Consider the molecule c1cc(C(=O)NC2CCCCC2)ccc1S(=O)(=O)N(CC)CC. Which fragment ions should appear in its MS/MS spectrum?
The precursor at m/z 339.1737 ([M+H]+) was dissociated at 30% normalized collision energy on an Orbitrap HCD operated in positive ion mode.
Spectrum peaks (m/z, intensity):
72.0803 (9, C4H10N+), 121.0279 (15), 163.0750 (11), 177.1019 (9), 203.0814 (8), 257.0955 (100, C11H17N2O3S+), 297.1237 (27), 339.1723 (33, C17H27N2O3S+)
